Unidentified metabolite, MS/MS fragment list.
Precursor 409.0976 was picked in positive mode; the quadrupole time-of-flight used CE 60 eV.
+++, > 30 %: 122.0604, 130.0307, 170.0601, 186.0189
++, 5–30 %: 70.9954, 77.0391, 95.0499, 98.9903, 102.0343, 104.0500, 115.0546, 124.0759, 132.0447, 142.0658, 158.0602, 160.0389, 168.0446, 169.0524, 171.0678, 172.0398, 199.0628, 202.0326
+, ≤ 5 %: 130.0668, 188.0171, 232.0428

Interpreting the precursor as [M+H]+ gives M = 409.0976 - 1.0073, i.e. 408.0903 Da.
Of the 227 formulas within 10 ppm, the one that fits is C20H16N4O4S (+2.7 ppm, RDBE 15).
Here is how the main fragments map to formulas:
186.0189 C10H4NO3+, loss of C10H13N3OS
172.0398 C10H6NO2+, loss of C10H11N3O2S
132.0447 C8H6NO+, loss of C12H11N3O3S
124.0759 C7H10NO+, loss of C13H7N3O3S
122.0604 C7H8NO+, loss of C13H9N3O3S
104.0500 C7H6N+, loss of C13H11N3O4S
102.0343 C7H4N+, loss of C13H13N3O4S
95.0499 C6H7O+, loss of C14H10N4O3S
77.0391 C6H5+, loss of C14H12N4O4S; phenyl
The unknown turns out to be N-{2-[(4-methoxyphenyl)carbamoyl]-1-benzofuran-3-yl}-4-methyl-1,2,3-thiadiazole-5-carboxamide; its formula is C20H16N4O4S and its SMILES is COc1ccc(NC(=O)c2oc3ccccc3c2NC(=O)c2snnc2C)cc1.
